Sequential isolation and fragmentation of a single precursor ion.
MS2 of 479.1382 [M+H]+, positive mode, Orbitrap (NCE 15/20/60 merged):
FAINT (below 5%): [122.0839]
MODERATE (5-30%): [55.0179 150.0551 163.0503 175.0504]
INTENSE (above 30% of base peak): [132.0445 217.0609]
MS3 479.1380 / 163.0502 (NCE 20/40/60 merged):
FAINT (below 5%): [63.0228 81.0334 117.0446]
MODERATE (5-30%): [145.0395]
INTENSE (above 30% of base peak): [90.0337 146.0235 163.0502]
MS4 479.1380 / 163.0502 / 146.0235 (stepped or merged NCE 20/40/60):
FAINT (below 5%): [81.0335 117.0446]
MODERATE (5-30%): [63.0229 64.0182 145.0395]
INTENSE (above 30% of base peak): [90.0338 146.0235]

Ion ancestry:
C24H23N4O5S+, minus C16H16N2O3S gives C8H7N2O2+, minus H3N gives C8H4NO2+
Which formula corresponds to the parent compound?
C24H22N4O5S
Compound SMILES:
Cc1ccc(NC(=O)CCn2c(=O)[nH]c(=O)c3ccccc32)cc1NS(=O)(=O)c1ccccc1
